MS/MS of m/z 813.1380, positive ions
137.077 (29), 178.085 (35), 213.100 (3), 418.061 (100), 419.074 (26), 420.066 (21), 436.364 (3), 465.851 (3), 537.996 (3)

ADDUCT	[2M+Na]+
NEUTRAL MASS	395.0732
FORMULA	C18H22BrNO4
GROUPS	carboxylic acid; amide; benzene ring; aryl bromide
SMILES	c1(Br)cccc(C2CC2C(=O)N(CCC(=O)O)C2CCOCC2)c1
INSTRUMENT	Bruker timsTOF Pro 2
COLLISION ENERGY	60 eV
CCS	267.8
